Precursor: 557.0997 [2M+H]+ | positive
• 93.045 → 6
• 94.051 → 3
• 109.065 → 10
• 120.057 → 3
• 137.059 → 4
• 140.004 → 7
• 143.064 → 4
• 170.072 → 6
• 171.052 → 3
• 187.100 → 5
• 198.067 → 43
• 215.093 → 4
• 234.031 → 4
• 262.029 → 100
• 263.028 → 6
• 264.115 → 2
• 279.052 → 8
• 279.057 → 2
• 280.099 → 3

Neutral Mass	278.0474
Formula	C11H10N4O3S
Fragments	93.045 C5H5N2+
Rdbe	9
Name	3-(pyridine-3-sulfonamido)pyridine-4-carboxamide
Smiles	NC(=O)c1ccncc1NS(=O)(=O)c1cccnc1
Instrument	Bruker timsTOF Pro 2
Collision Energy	60 eV
